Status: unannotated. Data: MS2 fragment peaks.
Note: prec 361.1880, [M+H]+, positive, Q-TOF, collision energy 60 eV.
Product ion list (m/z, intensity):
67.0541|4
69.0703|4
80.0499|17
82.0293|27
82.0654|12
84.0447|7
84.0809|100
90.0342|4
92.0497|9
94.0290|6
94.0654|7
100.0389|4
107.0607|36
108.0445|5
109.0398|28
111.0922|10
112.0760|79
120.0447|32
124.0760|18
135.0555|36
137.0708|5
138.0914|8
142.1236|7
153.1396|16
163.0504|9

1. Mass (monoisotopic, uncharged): 360.1798
2. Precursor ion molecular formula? C18H25N4O4+
3. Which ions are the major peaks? 135.0555 C7H7N2O+; 124.0760 C7H10NO+; 120.0447 C7H6NO+; 112.0760 C6H10NO+; 109.0398 C5H5N2O+; 107.0607 C6H7N2+; 84.0809 C5H10N+; 82.0293 C4H4NO+
4. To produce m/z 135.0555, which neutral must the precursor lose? C11H18N2O3
5. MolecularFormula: C18H24N4O4
6. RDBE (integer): 9
7. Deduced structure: CCCNC(=O)C1CCCN(C(=O)CCc2nc(-c3ccoc3)no2)C1
